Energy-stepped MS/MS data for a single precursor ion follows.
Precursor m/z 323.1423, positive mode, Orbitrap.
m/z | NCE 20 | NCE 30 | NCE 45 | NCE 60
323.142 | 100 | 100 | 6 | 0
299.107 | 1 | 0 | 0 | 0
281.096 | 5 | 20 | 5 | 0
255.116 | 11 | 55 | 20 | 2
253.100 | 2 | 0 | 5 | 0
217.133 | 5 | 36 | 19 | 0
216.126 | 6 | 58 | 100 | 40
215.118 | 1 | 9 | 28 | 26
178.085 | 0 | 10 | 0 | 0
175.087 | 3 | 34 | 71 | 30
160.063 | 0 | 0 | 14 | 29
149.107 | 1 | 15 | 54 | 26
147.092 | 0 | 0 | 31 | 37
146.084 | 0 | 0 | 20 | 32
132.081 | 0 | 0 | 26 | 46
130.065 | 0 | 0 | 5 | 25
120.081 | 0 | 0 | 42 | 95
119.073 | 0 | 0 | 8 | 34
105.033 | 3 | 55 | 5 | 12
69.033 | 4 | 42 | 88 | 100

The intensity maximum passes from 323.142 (C16H23N2O3S+) at low energy to 69.033 (C4H5O+) at high energy.
In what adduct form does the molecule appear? [M+H]+
Which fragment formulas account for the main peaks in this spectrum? 281.096 C13H17N2O3S+; 255.116 C12H19N2O2S+; 217.133 C13H17N2O+; 216.126 C13H16N2O+; 215.118 C13H15N2O+; 175.087 C10H11N2O+; 149.107 C9H13N2+; 147.092 C9H11N2+
Empirical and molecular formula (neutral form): C16H22N2O3S
In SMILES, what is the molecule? CC(C)S(=O)(=O)Nc1ccc2c(c1)CN(C(=O)C1CC1)CC2
